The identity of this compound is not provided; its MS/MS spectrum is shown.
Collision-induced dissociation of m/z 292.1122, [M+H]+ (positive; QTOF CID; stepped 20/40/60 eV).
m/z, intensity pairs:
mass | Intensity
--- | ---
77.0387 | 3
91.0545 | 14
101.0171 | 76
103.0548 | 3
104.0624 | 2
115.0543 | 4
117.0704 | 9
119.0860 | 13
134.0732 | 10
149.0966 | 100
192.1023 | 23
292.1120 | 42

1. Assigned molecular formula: C14H17N3O2S
2. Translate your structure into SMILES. COc1ccc(C)cc1CCNC(=O)c1snnc1C
